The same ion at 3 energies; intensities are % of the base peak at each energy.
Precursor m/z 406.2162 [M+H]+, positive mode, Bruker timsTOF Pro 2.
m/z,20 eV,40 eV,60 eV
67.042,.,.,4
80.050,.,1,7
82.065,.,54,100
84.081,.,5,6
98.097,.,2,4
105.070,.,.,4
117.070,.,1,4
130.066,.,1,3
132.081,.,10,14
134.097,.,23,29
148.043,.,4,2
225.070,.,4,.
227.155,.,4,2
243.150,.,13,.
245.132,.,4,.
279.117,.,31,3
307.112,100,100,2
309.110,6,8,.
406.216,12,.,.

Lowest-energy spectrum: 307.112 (C15H19N2O3S+) on top. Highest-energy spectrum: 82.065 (C5H8N+) on top.
Formula	C21H31N3O3S
Smiles	CC1CCN(S(=O)(=O)N2CCC(C(=O)N3CCc4ccccc4C3)CC2)CC1
